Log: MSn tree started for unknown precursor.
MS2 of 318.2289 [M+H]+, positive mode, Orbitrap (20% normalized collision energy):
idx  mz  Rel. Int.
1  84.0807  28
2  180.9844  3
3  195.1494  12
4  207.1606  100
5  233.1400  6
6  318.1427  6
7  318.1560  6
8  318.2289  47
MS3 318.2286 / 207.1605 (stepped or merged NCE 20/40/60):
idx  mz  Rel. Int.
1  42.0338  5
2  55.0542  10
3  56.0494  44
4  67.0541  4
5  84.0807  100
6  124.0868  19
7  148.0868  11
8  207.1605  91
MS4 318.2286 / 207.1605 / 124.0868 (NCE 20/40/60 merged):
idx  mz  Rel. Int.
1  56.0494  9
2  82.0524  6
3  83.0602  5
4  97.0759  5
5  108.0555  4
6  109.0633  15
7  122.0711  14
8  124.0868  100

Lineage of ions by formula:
C17H28N5O+, minus C6H9NO gives C11H19N4+, minus C5H9N gives C6H10N3+
{"formula": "C17H27N5O", "smiles": "C1(NC(=O)N2CCCC(N(C)c3ncc(C)cn3)C2)CCCC1"}
